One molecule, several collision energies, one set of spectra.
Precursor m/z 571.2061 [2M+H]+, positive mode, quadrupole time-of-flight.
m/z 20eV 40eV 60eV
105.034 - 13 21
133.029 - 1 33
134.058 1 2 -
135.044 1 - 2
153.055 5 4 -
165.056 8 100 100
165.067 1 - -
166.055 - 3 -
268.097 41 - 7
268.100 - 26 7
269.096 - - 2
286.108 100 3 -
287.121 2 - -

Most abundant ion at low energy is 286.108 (C16H16NO4+); at high energy it is 165.056 (C9H9O3+).
Fragments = 286.108 C16H16NO4+, 268.097 C16H14NO3+, 165.056 C9H9O3+, 133.029 C8H5O2+, 105.034 C7H5O+
Formula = C16H15NO4
Smiles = c1ccccc1C(=O)NCc1ccc(OC)c(C(=O)O)c1
Name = 2-methoxy-5-[(phenylformamido)methyl]benzoic acid
